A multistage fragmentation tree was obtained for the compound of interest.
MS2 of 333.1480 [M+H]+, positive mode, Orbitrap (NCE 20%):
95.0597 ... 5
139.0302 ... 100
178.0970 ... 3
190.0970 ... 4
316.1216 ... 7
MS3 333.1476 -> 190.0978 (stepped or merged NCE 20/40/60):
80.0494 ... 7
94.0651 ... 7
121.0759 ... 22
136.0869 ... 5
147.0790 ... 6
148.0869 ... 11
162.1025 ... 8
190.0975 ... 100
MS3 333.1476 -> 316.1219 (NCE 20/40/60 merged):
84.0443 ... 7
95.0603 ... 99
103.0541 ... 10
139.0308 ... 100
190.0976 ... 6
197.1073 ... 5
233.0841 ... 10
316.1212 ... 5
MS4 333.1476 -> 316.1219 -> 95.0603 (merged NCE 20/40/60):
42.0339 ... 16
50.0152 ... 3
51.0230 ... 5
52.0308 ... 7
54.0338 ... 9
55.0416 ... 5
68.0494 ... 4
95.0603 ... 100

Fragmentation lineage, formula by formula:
C17H22ClN4O+ -(C7H10ClN)-> C10H12N3O+
C17H22ClN4O+ -(H3N)-> C17H19ClN3O+ -(C12H12ClNO)-> C5H7N2+
formula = C17H21ClN4O
smiles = Cc1cc(Cl)ccc1CNC1CCC(=O)NC1c1ccnn1C
